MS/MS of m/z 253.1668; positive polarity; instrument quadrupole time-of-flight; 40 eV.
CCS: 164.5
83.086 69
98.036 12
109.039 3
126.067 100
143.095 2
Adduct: [M+H]+. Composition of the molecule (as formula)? C12H20N4O2. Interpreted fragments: 126.067 C5H8N3O+; 98.036 C3H4N3O+; 83.086 C6H11+. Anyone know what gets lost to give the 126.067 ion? C7H13NO. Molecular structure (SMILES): O=C(NCCCc1n[nH]c(=O)[nH]1)C1CCCCC1.
